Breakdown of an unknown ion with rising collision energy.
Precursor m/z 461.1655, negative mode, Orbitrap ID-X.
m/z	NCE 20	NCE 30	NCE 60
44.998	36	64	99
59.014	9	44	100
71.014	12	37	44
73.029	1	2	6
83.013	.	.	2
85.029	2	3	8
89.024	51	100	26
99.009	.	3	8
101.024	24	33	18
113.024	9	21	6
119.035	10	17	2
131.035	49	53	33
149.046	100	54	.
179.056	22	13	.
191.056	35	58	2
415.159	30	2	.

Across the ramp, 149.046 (C5H9O5-) is the base peak at the low end and 59.014 (C2H3O2-) at the high end.
Adduct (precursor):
[M+HCOO]-
Molecular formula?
C19H28O10
Chemical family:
Carbohydrates and carbohydrate conjugates
Resolved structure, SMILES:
OC1COC(OCC2OC(OCCc3ccccc3)C(O)C(O)C2O)C(O)C1O
Best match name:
2-Phenylethyl beta-primeveroside
